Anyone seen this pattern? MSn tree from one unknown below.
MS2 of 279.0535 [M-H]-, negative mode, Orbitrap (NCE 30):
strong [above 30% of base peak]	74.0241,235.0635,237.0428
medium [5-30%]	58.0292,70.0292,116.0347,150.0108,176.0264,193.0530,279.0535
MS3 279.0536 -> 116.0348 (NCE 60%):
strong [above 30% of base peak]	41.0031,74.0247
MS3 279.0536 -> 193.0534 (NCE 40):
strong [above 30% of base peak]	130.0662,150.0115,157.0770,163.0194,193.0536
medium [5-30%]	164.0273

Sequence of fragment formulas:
C13H12ClN2O3- -(C9H6ClN)-> C4H6NO3-
C13H12ClN2O3- -(C3H2O3)-> C10H10ClN2-
{"formula": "C13H13ClN2O3", "smiles": "CC(=O)NC(Cc1c[nH]c2c(Cl)cccc12)C(=O)O"}
